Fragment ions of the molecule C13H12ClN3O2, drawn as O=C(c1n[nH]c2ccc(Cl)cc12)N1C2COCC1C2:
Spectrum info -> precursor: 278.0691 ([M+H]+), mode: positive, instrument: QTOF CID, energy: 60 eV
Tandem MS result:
- >30%: 123.9953
- 5-30%: 115.0295 [C7H3N2+] / 116.0374 [C7H4N2+] / 123.0000 / 151.0054 [C7H4ClN2+] / 179.0008 [C8H4ClN2O+]
- <5%: 72.9835 / 90.0344 [C6H4N+] / 96.9843 / 143.0491
